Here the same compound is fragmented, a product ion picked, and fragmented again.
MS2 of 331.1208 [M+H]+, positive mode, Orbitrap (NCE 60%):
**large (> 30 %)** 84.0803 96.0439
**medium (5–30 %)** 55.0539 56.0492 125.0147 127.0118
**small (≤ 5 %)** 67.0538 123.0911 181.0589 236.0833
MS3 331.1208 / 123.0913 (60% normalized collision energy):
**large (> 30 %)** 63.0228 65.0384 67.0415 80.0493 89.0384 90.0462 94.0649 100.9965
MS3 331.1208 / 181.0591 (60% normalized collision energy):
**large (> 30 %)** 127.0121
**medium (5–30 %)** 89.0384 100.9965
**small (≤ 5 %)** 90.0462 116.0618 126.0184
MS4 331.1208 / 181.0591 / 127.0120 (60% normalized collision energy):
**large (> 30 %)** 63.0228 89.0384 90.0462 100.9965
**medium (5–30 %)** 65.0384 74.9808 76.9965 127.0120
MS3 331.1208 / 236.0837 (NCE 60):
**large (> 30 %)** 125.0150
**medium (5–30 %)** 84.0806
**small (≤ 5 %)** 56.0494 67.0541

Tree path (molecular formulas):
C18H20ClN2O2+, minus C11H9ClO2 gives C7H11N2+
C18H20ClN2O2+, minus C5H5NO gives C13H15ClNO+
Elemental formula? C18H19ClN2O2. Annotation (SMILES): c1cnccc1OC1CCN(C(=O)Cc2ccc(Cl)cc2)CC1.
